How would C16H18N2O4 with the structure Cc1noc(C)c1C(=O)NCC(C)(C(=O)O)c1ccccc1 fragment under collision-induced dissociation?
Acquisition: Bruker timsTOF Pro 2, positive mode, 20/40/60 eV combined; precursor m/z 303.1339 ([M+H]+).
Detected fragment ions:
82.0295	30 "C4H4NO+"
124.0400	72 "C6H6NO2+"
134.0972	4 "C9H12N+"
257.1288	100 "C15H17N2O2+"
285.1233	13 "C16H17N2O3+"
Ion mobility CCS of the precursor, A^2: 165.6
